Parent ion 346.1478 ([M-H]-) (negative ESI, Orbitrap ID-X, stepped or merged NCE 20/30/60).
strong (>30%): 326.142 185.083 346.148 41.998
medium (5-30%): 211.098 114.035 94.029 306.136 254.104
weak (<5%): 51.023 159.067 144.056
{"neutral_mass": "347.1558", "precursor_ion": "C17H18F2N5O-", "fragments": "326.142 C17H17FN5O-; 185.083 C10H9N4-; 41.998 CNO-", "neutral_losses": "FH (hydrogen fluoride) to 326.142", "diagnostic_ions": "41.998 = cyanate", "formula": "C17H19F2N5O", "rdbe": "10", "groups": "amide, pyridine, piperazine, pyrazole", "smiles": "N1(C(=O)C(F)(F)CC=C)CCN(c2cc(-c3cccnc3)[nH]n2)CC1", "name": "2,2-difluoro-1-{4-[3-(pyridin-3-yl)-1H-pyrazol-5-yl]piperazin-1-yl}pent-4-en-1-one"}
